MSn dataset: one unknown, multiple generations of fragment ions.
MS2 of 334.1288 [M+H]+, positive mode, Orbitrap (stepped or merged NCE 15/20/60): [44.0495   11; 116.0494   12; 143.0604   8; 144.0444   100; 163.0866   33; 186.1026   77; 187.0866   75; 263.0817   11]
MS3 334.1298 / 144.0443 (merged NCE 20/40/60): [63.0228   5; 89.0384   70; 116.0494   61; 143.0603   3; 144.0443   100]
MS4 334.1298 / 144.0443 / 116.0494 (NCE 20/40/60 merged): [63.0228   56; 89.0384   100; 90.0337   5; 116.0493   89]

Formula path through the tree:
C18H16N5O2+, minus C9H10N4O gives C9H6NO+, minus CO gives C8H6N+
{"formula": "C18H15N5O2", "smiles": "O=C(NCCn1nnc2ccccc2c1=O)c1c[nH]c2ccccc12"}
